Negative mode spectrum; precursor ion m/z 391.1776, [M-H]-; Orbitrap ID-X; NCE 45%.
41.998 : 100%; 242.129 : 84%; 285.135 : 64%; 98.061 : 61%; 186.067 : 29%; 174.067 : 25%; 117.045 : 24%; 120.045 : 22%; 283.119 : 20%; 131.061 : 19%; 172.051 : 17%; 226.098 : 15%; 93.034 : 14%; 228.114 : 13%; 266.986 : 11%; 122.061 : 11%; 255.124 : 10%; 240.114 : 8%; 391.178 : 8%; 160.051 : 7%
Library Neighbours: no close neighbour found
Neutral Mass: 392.1848
Formula: C22H24N4O3
Fragments: 285.135 C15H17N4O2-, 186.067 C10H8N3O-, 174.067 C9H8N3O-, 98.061 C5H8NO-, 41.998 CNO-
Smiles: COc1ccccc1CNC(=O)C1CCCN(C(=O)c2ccc3[nH]ncc3c2)C1
